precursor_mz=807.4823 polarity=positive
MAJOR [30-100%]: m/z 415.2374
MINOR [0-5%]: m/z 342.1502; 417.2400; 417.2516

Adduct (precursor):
[2M+Na]+
Proposed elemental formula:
C25H32N2O2
Annotated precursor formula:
C50H64N4NaO4+
Groups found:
amide; benzene ring
Which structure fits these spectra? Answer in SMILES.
CC(C)(C)NC(=O)CC1(C(=O)Nc2ccccc2Cc2ccccc2)CCCC1
Instrument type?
Bruker timsTOF Pro 2
CE:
60 eV
Collision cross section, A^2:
285.1
